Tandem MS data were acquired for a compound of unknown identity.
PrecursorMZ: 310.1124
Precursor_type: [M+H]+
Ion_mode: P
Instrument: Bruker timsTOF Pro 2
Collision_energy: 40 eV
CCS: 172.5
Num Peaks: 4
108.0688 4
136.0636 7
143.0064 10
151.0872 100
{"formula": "C15H17ClFN3O", "groups": "amide; benzene ring; pyrazole; aryl fluoride; aryl chloride", "smiles": "CC(C)c1cc(C(=O)NCc2c(F)cccc2Cl)nn1C", "name": "N-[(2-chloro-6-fluorophenyl)methyl]-1-methyl-5-(propan-2-yl)-1H-pyrazole-3-carboxamide"}
